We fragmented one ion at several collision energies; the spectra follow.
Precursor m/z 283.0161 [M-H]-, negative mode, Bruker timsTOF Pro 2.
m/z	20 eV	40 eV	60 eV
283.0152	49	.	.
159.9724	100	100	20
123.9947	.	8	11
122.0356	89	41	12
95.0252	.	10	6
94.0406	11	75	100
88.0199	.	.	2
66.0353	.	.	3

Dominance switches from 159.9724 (C6H4Cl2N-) to 94.0406 (C4H4N3-) across the collision energy range.
formula: C11H10Cl2N4O
smiles: O=C(CCc1nnc[nH]1)Nc1ccc(Cl)c(Cl)c1
